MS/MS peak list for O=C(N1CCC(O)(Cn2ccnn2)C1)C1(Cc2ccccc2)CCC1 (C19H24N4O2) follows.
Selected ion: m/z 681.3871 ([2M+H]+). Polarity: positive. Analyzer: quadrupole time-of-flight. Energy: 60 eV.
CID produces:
Peak	mass	RelativeIntensity	Ion
1	91.0547	44	C7H7+
2	145.1021	100	C11H13+
3	169.1097	6	C7H13N4O+
4	341.1976	11	C19H25N4O2+
